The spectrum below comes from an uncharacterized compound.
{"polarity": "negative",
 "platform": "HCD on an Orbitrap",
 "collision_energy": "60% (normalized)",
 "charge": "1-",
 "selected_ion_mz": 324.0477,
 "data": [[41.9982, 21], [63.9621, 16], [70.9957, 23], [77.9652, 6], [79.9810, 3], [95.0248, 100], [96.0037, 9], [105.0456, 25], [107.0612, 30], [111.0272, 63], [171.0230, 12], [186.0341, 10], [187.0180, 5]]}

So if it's [M-H]-, the molecule itself is 324.0477 + 1.0073 = 325.0550 Da.
Mass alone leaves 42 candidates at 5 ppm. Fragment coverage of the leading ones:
C8H16ClN7OS2 +1.1 ppm, 87%
C13H15N3O3S2 -1.6 ppm, 100%
C10H13F2N3O5S +1.8 ppm, 100%
C11H9F2N7OS -2.3 ppm, 92%
Equal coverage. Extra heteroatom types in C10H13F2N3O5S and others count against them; C13H15N3O3S2 stands (-1.6 ppm, RDBE 8).
Sub-formulas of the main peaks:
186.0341 C6H8N3O2S-, loss of C7H6OS
171.0230 C6H7N2O2S-, loss of C7H7NOS
111.0272 C6H7S-, loss of C7H7N3O3S
107.0612 C6H7N2-, loss of C7H7NO3S2
105.0456 C6H5N2-, loss of C7H9NO3S2
63.9621 O2S-, loss of C13H14N3OS
41.9982 CNO-, loss of C12H14N2O2S2; cyanate
Structural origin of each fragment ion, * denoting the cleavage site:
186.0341 *NS(=O)(=O)c1cnc2n1CCC2
171.0230 *S(=O)(=O)c1cnc2n1CCC2
111.0272 *c1csc(C)c1C
107.0612 *c1cnc2n1CCC2
Structure: Cc1scc(C(=O)NS(=O)(=O)c2cnc3n2CCC3)c1C (C13H15N3O3S2).
